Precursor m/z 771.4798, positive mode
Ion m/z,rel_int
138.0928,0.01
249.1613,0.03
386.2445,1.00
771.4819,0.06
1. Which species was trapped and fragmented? [2M+H]+
2. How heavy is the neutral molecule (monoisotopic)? 385.2365
3. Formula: C22H31N3O3
4. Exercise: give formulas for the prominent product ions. 386.2445 C22H32N3O3+
5. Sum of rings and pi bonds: 9
6. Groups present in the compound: amide, phenol, urea, benzene ring
7. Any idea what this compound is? N-{2-[({[2-(4-hydroxyphenyl)ethyl]carbamoyl}amino)methyl]adamantan-2-yl}acetamide
8. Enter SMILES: CC(=O)NC1(CNC(=O)NCCc2ccc(O)cc2)C2CC3CC(C2)CC1C3
9. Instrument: Bruker timsTOF Pro 2
10. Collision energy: 20 eV
11. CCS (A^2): 279.9
